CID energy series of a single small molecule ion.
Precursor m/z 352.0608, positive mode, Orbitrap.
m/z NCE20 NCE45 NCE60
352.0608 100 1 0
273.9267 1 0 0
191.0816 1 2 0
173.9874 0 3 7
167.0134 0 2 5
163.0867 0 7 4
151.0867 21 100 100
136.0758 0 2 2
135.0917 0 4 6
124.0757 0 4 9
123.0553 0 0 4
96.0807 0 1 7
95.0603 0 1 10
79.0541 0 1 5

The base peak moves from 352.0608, C16H16Cl2N3O2+, at the lowest energy to 151.0867, C8H11N2O+, at the highest.
ADDUCT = [M+H]+
FRAGMENTS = 151.0867 C8H11N2O+
FORMULA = C16H15Cl2N3O2
SMILES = O=C(Cn1cnc2c(c1=O)CCCC2)Nc1ccc(Cl)c(Cl)c1
